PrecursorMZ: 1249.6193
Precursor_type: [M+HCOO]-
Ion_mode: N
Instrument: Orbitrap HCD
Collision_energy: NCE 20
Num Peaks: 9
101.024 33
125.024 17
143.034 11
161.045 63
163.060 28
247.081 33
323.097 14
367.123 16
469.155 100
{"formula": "C59H96O25", "class": "Lipids and lipid-like molecules / Prenol lipids", "smiles": "CC1OC(OC2C(CO)OC(OCC3OC(OC(=O)C45CCC(C)(C)CC4C4=CCC6C7(C)CCC(OC8OCC(O)C(O)C8OC8OC(C)C(O)C(O)C8O)C(C)(C)C7CCC6(C)C4(C)CC5)C(O)C(O)C3O)C(O)C2O)C(O)C(O)C1O", "name": "Hederasaponin B", "reported_from": "Hedera helix, Eleutherococcus senticosus, Anemone flaccida and 12 more"}
